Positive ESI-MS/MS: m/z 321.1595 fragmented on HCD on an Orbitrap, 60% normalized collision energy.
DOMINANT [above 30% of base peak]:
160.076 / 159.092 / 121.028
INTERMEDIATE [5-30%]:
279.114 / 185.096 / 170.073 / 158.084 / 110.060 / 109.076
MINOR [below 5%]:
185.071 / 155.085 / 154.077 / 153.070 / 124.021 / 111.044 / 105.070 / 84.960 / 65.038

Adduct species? [M+H]+. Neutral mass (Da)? 320.1525. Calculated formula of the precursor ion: C20H21N2O2+. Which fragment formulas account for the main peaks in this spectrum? 279.114 C17H15N2O2+; 160.076 C10H10NO+; 159.092 C10H11N2+; 158.084 C10H10N2+; 121.028 C7H5O2+. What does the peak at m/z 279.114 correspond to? C17H15N2O2+. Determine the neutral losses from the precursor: C3H6 (propene) to 279.114. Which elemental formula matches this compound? C20H20N2O2. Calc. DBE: 12. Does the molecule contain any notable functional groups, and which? amide, benzene ring, pyridine. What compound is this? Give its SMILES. N(C(=O)c1ccc(OC(C)C)cc1)c1cccc2nc(C)ccc12.
